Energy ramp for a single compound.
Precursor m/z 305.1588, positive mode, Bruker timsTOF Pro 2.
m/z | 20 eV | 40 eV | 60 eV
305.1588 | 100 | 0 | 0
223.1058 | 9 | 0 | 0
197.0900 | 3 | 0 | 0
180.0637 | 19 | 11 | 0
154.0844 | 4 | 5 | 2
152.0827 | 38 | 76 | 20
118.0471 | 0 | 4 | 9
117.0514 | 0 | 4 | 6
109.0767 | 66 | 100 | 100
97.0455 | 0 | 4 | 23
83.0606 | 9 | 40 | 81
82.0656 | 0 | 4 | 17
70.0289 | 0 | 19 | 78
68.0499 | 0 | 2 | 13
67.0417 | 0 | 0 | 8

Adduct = [M+H]+
Fragments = 180.0637 C7H9F3NO+; 152.0827 C7H10N3O+; 83.0606 C4H7N2+; 82.0656 C5H8N+; 70.0289 C3H4NO+; 68.0499 C4H6N+
Formula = C13H19F3N4O
Smiles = CC(NC(=O)N1CCC(C(F)(F)F)CC1)c1cnn(C)c1
